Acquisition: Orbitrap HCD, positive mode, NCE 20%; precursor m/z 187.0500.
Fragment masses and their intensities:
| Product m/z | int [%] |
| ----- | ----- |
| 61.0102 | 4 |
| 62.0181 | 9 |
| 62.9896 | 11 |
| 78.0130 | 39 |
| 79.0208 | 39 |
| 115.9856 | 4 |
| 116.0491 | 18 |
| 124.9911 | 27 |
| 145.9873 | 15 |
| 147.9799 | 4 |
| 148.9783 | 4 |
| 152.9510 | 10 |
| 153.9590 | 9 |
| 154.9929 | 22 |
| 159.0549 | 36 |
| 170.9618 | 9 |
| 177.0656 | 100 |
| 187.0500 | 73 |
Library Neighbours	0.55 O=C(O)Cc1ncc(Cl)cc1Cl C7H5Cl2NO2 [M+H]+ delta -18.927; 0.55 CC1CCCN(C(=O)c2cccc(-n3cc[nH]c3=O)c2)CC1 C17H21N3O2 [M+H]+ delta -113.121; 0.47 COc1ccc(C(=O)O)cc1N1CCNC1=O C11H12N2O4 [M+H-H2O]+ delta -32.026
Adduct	[M+H-H2O]+
Formula	C10H8N2O3
Fragments	159.0549 C9H7N2O+
Smiles	O=C(O)c1cccc(-n2cc[nH]c2=O)c1
